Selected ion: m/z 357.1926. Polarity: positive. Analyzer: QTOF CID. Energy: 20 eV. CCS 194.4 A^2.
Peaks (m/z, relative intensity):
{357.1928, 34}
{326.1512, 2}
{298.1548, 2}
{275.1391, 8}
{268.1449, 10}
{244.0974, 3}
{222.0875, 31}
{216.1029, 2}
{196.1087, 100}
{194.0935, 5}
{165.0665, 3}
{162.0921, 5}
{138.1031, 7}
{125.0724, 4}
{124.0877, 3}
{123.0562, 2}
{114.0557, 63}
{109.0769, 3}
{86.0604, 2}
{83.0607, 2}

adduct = [M+H]+
neutral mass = 356.1848
precursor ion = C19H25N4O3+
fragments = 275.1391 C15H19N2O3+, 268.1449 C16H18N3O+, 222.0875 C10H12N3O3+, 196.1087 C9H14N3O2+, 194.0935 C9H12N3O2+, 162.0921 C10H12NO+, 138.1031 C7H12N3+, 114.0557 C5H8NO2+
formula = C19H24N4O3
rdbe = 10
groups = amide, lactam, benzene ring, morpholine, pyrazole
smiles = CCc1cc(NC(=O)C2OCC(=O)N(C)C2c2cnn(C)c2)ccc1C
